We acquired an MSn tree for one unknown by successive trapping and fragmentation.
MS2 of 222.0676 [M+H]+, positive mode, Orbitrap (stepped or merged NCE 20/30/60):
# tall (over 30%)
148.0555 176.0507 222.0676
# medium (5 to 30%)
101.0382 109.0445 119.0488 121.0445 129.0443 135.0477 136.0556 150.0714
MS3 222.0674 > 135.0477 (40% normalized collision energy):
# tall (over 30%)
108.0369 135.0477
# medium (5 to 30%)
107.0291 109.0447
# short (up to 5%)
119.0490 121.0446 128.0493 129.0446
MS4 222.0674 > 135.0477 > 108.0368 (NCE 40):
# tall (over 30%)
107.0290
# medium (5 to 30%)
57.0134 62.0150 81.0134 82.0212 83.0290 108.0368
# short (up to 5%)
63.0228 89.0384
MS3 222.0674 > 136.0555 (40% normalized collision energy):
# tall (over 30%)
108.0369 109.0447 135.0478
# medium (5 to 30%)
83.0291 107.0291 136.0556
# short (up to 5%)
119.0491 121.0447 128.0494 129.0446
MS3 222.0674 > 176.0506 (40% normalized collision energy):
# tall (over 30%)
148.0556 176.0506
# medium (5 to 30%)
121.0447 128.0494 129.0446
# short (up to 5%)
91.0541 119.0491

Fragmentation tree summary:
C10H9FN3O2+ -(H2N2O)-> C10H7FNO+
What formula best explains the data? C10H8FN3O2. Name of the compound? 1-(4-fluoro-2-methylphenyl)-1H-1,2,3-triazole-4-carboxylic acid. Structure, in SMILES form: Cc1cc(F)ccc1-n1cc(C(=O)O)nn1.
